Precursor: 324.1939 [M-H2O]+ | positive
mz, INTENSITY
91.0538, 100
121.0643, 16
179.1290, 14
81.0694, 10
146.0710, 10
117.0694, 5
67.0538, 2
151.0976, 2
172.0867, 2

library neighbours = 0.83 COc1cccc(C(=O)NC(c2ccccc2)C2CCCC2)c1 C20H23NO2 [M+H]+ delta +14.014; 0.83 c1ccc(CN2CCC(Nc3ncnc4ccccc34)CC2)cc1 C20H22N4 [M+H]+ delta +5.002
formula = C19H26N4O2
instrument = Orbitrap ID-X
collision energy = NCE 60
